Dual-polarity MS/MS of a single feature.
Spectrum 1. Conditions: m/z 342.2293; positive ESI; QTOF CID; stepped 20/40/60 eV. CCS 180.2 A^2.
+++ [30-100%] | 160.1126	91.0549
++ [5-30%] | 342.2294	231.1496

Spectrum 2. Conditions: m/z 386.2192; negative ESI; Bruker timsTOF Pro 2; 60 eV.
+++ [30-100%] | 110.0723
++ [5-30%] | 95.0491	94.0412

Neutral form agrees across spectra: 341.2220 from 342.2293 as [M+H]+; 341.2210 from 386.2192 as [M+HCOO]-.
FORMULA: C19H27N5O
FRAGMENTS: from the [M+H]+ precursor, 231.1496 C14H19N2O+, 160.1126 C11H14N+, 91.0549 C7H7+
NAME: 1-benzyl-N-{2-[3-(propan-2-yl)-4H-1,2,4-triazol-4-yl]ethyl}pyrrolidine-2-carboxamide
SMILES: CC(C)c1nncn1CCNC(=O)C1CCCN1Cc1ccccc1
